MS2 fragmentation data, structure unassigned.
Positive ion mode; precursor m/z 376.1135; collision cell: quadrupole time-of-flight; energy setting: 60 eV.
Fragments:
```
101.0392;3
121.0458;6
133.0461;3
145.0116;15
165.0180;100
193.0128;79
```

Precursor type [M+H]+; M(neutral) = 376.1135 - 1.0073 = 375.1062 Da.
Taking C18H18FN3O3S from the 117 candidates at 10 ppm (+2.5 ppm error, RDBE 11).
Fragment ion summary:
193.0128 C10H6FOS+, loss of C8H13N3O2
165.0180 C9H6FS+, loss of C9H13N3O3
Substructure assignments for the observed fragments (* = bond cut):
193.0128 *C(=O)c1sc2ccc(F)cc2c1C
165.0180 *c1sc2ccc(F)cc2c1C
Note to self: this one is COC1CC(c2nnc(C)o2)N(C(=O)c2sc3ccc(F)cc3c2C)C1, C18H18FN3O3S.
